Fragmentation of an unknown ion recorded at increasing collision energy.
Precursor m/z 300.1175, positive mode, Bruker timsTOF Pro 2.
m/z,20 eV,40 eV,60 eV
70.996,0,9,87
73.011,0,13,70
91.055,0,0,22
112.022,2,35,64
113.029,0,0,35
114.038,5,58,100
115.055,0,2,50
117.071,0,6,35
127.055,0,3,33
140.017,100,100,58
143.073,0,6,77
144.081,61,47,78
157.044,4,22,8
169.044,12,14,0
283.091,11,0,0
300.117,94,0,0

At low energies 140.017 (C6H6NOS+) dominates the spectrum; 114.038 (C5H8NS+) does so at high energies.
Question: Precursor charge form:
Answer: [M+H]+
Question: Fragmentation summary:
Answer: 283.091 C16H15N2OS+; 169.044 C7H9N2OS+; 157.044 C6H9N2OS+; 144.081 C10H10N+; 143.073 C10H9N+; 140.017 C6H6NOS+; 127.055 C10H7+; 115.055 C9H7+
Question: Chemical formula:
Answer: C16H17N3OS
Question: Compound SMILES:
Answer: Cc1nc(C)c(C(=O)NCCc2c[nH]c3ccccc23)s1
